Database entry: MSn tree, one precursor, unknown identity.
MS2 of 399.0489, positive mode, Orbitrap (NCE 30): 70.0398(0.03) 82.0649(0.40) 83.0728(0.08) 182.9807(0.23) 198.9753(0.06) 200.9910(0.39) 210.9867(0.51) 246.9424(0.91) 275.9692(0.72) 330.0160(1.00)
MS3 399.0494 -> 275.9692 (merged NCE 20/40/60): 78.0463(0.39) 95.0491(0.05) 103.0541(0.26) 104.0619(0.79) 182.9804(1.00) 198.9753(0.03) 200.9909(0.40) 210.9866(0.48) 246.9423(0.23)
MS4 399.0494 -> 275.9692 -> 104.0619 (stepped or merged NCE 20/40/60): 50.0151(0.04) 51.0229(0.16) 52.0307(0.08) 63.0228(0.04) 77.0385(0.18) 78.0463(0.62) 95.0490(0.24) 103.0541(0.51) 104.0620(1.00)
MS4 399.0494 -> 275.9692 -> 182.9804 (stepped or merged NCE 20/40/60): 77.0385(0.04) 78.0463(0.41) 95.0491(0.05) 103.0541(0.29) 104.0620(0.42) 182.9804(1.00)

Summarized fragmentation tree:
C15H20BrN4O2S+ -(C6H9N3)-> C9H11BrNO2S+ -(CH3BrNO2S)-> C8H8+
C15H20BrN4O2S+ -(C6H9N3)-> C9H11BrNO2S+ -(CH3NO2S)-> C8H8Br+
Q: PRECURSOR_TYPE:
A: [M+H]+
Q: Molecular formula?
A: C15H19BrN4O2S
Q: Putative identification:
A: 1-(4-bromo-2,6-dimethylbenzenesulfonyl)-3-(1H-1,2,4-triazol-1-yl)piperidine
Q: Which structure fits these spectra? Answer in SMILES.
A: Cc1cc(Br)cc(C)c1S(=O)(=O)N1CCCC(n2cncn2)C1
